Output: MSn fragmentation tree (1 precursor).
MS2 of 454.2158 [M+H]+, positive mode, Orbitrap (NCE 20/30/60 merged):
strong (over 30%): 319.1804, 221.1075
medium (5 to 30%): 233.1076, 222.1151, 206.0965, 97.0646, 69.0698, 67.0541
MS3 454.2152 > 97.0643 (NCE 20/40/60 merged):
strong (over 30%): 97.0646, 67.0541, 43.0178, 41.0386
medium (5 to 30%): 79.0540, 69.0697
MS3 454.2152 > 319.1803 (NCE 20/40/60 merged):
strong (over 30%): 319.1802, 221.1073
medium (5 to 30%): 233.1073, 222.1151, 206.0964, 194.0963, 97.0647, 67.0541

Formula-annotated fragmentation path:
C25H32N3O3S+ -(C19H23N3O2S)-> C6H9O+
C25H32N3O3S+ -(C4H9NO2S)-> C21H23N2O+
- Give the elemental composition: C25H31N3O3S
- Which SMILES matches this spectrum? O=S1(=O)CCN(Cc2cc(NCC3CCOCC3)c3[nH]c(-c4ccccc4)cc3c2)CC1
